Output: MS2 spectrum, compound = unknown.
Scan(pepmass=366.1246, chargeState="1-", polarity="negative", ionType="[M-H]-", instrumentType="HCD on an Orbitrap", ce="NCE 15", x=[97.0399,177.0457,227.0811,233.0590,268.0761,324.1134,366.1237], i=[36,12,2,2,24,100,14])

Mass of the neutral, [M-H]- basis: 366.1246 + 1.0073 = 367.1319 Da
Accurate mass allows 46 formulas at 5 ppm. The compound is C20H18FN3O3 (-3.7 ppm, 13 rings plus double bonds).
What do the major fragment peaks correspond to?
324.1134 C18H15FN3O2-, loss of C2H2O
97.0399 C4H5N2O-, loss of C16H12FNO2
Likely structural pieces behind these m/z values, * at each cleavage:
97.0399 *Nc1cc(C)on1
Solution: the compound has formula C20H18FN3O3 and SMILES Cc1cc(NC(=O)C(Cc2ccccc2)NC(=O)c2ccc(F)cc2)no1.
